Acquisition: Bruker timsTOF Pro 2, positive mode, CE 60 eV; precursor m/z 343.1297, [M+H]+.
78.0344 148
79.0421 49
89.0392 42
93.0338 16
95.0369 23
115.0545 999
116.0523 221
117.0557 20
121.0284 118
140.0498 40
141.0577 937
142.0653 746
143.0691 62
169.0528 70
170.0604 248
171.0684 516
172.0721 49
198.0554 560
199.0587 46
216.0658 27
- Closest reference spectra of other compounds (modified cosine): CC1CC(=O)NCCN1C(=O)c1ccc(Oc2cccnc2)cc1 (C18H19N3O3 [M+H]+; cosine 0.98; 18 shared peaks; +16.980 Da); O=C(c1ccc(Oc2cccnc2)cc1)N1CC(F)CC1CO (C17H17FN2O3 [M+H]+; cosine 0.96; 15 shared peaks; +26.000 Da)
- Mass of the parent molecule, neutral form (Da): 342.1216
- Neutral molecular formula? C18H18N2O5
- Putative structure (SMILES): O=C(O)CC1COCCN1C(=O)c1ccc(Oc2cccnc2)cc1
